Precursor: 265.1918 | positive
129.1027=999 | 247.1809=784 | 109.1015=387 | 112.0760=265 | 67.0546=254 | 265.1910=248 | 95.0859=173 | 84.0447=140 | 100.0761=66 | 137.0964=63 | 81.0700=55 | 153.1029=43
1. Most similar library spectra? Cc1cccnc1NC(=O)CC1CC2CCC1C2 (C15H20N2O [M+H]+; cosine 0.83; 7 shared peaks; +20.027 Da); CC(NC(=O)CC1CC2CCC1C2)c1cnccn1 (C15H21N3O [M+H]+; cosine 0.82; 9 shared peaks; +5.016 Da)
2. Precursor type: [M+H]+
3. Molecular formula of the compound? C15H24N2O2
4. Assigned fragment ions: 247.1809 C15H23N2O+; 129.1027 C6H13N2O+; 112.0760 C6H10NO+; 109.1015 C8H13+; 67.0546 C5H7+
5. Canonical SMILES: O=C(CC1CC2CCC1C2)NCCC1CCC(=O)N1
6. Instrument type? Bruker timsTOF Pro 2
7. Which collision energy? stepped 20/40/60 eV
8. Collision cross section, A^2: 168.7
